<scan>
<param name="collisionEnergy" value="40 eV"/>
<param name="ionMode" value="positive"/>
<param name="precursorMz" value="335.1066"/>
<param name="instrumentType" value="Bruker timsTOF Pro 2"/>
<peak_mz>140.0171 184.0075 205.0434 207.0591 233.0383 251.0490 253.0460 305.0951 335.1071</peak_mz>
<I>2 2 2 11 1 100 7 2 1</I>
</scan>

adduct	[M+H]+
precursor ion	C16H19N2O4S+
formula	C16H18N2O4S
rdbe	9
groups	ester; thiophene; pyrimidine
smiles	Cc1c(C(=O)OCC2(C)COC2)sc2nc3n(c(=O)c12)CCC3
